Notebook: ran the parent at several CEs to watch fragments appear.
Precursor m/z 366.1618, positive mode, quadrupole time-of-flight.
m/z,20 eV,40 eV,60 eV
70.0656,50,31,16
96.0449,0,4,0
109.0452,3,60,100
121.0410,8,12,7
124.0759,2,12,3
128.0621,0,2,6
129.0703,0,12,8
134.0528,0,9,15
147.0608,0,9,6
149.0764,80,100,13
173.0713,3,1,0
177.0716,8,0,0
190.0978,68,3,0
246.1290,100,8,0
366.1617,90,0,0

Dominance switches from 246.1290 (C15H17FNO+) to 109.0452 (C7H6F+) across the collision energy range.
adduct	[M+H]+
fragments	246.1290 C15H17FNO+; 190.0978 C10H12N3O+; 149.0764 C10H10F+; 134.0528 C9H7F+; 129.0703 C10H9+; 124.0759 C7H10NO+; 109.0452 C7H6F+; 70.0656 C4H8N+
formula	C21H20FN3O2
smiles	N#Cc1ccc(OC2CCN(C(=O)C3CC(c4ccc(F)cc4)C3)C2)nc1
